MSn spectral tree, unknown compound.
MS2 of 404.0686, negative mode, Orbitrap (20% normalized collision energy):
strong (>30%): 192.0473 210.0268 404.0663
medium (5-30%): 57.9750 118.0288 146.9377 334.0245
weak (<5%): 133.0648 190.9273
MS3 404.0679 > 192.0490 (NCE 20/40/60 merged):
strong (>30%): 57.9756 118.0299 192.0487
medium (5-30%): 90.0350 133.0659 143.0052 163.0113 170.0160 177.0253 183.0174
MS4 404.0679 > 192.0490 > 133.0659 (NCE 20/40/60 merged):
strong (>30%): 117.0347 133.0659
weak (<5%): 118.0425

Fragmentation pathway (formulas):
C19H13F3N3O2S- -(C9H3F3N2O)-> C10H10NOS- -(CHNS)-> C9H9O-
{"adduct": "[M-H]-", "formula": "C19H14F3N3O2S", "smiles": "CC1(C)C(=O)N(c2ccc(C#N)c(C(F)(F)F)c2)C(=S)N1c1ccc(O)cc1"}
